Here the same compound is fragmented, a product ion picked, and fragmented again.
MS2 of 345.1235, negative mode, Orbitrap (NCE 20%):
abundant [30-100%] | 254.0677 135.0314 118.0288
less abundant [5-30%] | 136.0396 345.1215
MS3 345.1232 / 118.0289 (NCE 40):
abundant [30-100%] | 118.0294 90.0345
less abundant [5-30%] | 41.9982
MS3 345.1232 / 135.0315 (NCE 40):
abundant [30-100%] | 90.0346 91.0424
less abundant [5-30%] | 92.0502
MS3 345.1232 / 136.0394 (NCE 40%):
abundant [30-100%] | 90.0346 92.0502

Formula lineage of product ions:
C21H17N2O3-, minus C14H13NO2 gives C7H4NO-
C21H17N2O3-, minus C14H12NO gives C7H5NO2-
C21H17N2O3-, minus C14H11NO gives C7H6NO2-
adduct	[M-H]-
formula	C21H18N2O3
smiles	O=C(O)c1ccccc1NN=Cc1ccccc1OCc1ccccc1
